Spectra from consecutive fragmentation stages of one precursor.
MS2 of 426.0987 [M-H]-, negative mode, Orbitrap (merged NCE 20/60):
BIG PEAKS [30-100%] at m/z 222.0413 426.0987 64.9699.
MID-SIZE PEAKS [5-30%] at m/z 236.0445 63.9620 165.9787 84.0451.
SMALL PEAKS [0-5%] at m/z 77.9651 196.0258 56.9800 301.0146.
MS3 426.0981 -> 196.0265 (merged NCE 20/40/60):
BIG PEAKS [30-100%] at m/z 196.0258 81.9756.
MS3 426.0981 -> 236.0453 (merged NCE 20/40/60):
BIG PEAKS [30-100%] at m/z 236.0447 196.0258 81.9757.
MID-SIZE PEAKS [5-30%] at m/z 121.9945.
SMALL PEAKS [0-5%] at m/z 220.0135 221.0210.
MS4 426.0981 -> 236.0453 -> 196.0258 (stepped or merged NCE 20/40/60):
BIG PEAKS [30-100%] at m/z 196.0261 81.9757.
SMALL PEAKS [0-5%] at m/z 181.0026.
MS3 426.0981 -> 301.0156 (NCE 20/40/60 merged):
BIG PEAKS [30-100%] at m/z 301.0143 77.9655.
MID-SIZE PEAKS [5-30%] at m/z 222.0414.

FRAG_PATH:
C18H24N3O3S3- -(C7H11NO)-> C11H13N2O2S3-
- Proposed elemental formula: C18H25N3O3S3
- Translate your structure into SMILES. CC(C)(C)c1csc(-c2csc(S(=O)(=O)NCCCN3CCCC3=O)c2)n1
